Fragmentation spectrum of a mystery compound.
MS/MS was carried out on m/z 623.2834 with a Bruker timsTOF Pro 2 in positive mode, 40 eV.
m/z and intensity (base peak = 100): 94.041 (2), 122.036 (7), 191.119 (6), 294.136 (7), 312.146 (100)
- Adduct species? [2M+H]+
- Predicted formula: C16H17N5O2
- Which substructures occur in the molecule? amide, lactam, benzene ring
- Molecule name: 3-amino-N-[3-methyl-4-(2-oxopyrrolidin-1-yl)phenyl]pyrazine-2-carboxamide
- Structure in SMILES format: n1ccnc(N)c1C(=O)Nc1ccc(N2CCCC2=O)c(C)c1
